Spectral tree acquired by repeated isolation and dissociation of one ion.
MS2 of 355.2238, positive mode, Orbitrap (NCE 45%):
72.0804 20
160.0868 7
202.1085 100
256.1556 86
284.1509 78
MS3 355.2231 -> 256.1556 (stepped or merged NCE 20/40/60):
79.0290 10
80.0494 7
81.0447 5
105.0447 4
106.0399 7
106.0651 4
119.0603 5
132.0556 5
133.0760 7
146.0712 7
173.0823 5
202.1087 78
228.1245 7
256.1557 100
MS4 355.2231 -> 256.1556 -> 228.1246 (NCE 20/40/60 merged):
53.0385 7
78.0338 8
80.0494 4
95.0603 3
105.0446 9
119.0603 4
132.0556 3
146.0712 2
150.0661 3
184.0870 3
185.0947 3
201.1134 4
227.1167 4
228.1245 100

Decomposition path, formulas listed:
C19H27N6O+ -(C5H9NO)-> C14H18N5+ -(C2H4)-> C12H14N5+
Q: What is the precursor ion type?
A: [M+H]+
Q: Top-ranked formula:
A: C19H26N6O
Q: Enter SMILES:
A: Cc1cc(C)n(-c2cncc(N3CCC(C(=O)N4CCCC4)CC3)n2)n1
